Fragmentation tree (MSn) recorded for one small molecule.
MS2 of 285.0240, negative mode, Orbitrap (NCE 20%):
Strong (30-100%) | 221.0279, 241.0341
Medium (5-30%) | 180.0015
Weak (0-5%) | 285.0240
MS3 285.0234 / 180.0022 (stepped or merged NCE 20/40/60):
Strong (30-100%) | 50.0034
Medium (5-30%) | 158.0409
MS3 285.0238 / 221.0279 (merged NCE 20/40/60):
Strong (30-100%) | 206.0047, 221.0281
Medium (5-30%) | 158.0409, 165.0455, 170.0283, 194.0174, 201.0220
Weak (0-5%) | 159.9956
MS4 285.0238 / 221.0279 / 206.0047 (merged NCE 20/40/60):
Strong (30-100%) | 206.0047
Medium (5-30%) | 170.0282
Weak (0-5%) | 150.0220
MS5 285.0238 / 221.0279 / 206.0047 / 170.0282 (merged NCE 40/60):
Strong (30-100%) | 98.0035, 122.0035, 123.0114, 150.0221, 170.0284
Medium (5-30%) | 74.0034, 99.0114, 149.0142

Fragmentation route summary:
C12H8ClF2N2O2-, minus CHFO2 gives C11H7ClFN2-, minus CH3 gives C10H4ClFN2-, minus ClH gives C10H3FN2-
{"adduct": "[M-H]-", "formula": "C12H9ClF2N2O2", "smiles": "Cc1nn(-c2cccc(Cl)c2)c(C(F)F)c1C(=O)O"}
